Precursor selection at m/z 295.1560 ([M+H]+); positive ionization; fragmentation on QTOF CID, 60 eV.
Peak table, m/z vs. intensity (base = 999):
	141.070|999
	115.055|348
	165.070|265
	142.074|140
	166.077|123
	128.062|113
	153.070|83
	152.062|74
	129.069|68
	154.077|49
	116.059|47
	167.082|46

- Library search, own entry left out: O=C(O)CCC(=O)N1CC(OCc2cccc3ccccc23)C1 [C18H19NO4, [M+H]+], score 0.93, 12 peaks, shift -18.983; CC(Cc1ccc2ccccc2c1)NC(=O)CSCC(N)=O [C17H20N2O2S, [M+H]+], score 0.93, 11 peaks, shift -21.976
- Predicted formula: C17H18N4O
- Assign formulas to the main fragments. 165.070 C13H9+, 154.077 C12H10+, 153.070 C12H9+, 152.062 C12H8+, 141.070 C11H9+, 129.069 C10H9+, 128.062 C10H8+
- Please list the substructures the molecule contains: amide; benzene ring
- Compound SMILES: CC(Cc1ccc2ccccc2c1)NC(=O)Cn1cncn1
